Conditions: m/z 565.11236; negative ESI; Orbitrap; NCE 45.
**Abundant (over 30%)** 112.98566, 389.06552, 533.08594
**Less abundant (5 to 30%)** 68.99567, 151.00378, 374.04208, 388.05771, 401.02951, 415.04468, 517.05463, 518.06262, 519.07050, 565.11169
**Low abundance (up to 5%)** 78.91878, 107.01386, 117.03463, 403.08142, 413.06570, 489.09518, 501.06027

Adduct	[M-H]-
Formula	C32H22O10
Smiles	COc1cc(O)c2c(=O)cc(-c3ccc(OC)c(-c4c(O)cc(O)c5c(=O)cc(-c6ccc(O)cc6)oc45)c3)oc2c1
Name	Ginkgetin
